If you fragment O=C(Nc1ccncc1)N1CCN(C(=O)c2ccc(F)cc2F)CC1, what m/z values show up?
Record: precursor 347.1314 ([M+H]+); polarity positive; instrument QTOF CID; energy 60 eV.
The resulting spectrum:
{"ms2": [[78.0336,2,"C5H4N+"],[93.0446,5,"C5H5N2+"],[96.0446,3,"C5H6NO+"],[113.0200,8,"C6H3F2+"],[121.0400,100,"C6H5N2O+"],[141.0152,26,"C7H3F2O+"]]}
